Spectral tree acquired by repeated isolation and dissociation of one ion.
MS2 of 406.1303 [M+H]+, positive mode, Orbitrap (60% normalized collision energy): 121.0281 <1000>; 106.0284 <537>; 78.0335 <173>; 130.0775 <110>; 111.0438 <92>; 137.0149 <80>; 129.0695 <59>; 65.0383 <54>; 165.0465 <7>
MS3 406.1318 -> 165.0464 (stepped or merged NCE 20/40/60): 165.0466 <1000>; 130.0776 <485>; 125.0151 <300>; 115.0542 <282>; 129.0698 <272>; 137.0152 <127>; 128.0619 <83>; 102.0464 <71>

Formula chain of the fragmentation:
C23H21ClN3O2+ -(C13H11N3O2)-> C10H10Cl+
Formula: C23H20ClN3O2
Smiles: O=C(NCC1(c2ccc(Cl)cc2)CC1)c1ccc(NC(=O)c2ccncc2)cc1
